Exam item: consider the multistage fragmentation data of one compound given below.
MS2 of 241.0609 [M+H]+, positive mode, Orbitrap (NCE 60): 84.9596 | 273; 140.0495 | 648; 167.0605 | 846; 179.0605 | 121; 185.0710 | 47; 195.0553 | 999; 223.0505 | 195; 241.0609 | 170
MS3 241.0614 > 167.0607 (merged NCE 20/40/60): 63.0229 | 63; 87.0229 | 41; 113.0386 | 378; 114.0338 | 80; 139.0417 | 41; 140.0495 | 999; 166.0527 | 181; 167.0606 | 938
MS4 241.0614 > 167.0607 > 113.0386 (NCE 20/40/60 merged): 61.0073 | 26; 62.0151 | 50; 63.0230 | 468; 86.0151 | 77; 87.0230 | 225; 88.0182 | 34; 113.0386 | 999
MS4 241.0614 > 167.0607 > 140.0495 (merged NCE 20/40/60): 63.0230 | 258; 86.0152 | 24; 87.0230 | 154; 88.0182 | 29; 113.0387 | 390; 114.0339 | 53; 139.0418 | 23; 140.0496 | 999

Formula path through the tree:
C13H9N2O3+ -(C2H2O3)-> C11H7N2+ -(C2H2N2)-> C9H5+
C13H9N2O3+ -(C2H2O3)-> C11H7N2+ -(CHN)-> C10H6N+
FORMULA	C13H8N2O3
CLASS	Organoheterocyclic compounds > Phenanthrolines
SMILES	O=C(O)c1c[nH]c2c(ccc3cccnc32)c1=O
NAME	1,4-DPCA
